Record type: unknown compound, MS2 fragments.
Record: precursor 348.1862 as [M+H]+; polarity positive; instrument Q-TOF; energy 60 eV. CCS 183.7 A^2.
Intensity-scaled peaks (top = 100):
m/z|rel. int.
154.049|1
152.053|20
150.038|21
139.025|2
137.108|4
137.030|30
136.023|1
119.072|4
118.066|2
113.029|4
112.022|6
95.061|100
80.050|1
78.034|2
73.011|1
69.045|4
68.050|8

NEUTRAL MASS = 347.1780
FORMULA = C17H25N5OS
RDBE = 8
NAME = 1-[cyclopropyl(4-methyl-1,3-thiazol-2-yl)methyl]-3-{1-[1-(propan-2-yl)-1H-pyrazol-4-yl]ethyl}urea
SMILES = Cc1csc(C(NC(=O)NC(C)c2cnn(C(C)C)c2)C2CC2)n1
